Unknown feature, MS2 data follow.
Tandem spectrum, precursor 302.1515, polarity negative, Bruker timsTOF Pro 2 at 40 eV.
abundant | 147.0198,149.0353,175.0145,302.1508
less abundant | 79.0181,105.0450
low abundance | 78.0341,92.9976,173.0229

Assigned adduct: [M-H]-. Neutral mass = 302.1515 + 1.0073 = 303.1588 Da.
Neutral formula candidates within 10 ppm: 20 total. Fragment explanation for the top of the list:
C8H23ClFN7O2 +0.7 ppm, 54%
C16H21N3O3 +1.6 ppm, 90%
C13H25ClF3NO +3.6 ppm, 73%
C12H25F3NO2P +4.2 ppm, 58%
C11H22ClN7O +4.4 ppm, 90%
Result: C16H21N3O3 (+1.6 ppm, RDBE 8). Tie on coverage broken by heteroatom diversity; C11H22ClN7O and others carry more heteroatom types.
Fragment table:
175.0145 C8H3N2O3-, loss of C8H17N
149.0353 C7H5N2O2-, loss of C9H15NO
147.0198 C7H3N2O2-, loss of C9H17NO
105.0450 C6H5N2-, loss of C10H15NO3
79.0181 C5H3O-, loss of C11H17N3O2
Putative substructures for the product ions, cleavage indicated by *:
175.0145 *C(=O)c1c(C)oc2nc[nH]c(=O)c12
149.0353 *c1c(C)oc2nc[nH]c(=O)c12
147.0198 *c1c(C)oc2nc[nH]c(=O)c12
Record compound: N-cyclooctyl-6-methyl-4-oxo-3H,4H-furo[2,3-d]pyrimidine-5-carboxamide [C16H21N3O3] Cc1oc2nc[nH]c(=O)c2c1C(=O)NC1CCCCCCC1
